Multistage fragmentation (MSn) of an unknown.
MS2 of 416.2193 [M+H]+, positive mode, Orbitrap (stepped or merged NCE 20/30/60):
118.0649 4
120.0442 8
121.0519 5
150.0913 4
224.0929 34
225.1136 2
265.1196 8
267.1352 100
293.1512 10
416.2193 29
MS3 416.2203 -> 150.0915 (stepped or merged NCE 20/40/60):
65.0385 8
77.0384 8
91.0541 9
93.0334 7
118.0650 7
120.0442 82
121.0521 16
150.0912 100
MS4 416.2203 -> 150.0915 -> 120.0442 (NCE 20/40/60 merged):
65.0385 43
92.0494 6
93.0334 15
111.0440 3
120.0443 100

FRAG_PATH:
C23H26N7O+ -(C14H14N6)-> C9H12NO+ -(C2H6)-> C7H6NO+
Q: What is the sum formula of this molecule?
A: C23H25N7O
Q: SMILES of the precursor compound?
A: COc1ccccc1N1CCN(c2nc(Nc3ccccc3)c3cnn(C)c3n2)CC1
Q: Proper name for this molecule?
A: 6-[4-(2-methoxyphenyl)piperazin-1-yl]-1-methyl-N-phenyl-1H-pyrazolo[3,4-d]pyrimidin-4-amine
